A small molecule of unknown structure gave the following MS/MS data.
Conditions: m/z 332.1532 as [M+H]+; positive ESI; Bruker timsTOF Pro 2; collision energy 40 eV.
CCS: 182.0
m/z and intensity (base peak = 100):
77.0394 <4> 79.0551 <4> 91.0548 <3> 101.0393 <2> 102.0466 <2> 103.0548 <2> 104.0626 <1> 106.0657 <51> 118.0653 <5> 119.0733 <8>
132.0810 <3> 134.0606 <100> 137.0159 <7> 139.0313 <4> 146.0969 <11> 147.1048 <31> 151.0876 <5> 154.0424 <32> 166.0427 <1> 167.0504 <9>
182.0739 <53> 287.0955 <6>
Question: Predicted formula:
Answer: C18H22ClN3O
Question: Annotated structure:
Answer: Cc1ccc(CC(=O)NC(CN(C)C)c2ccc(Cl)cc2)cn1
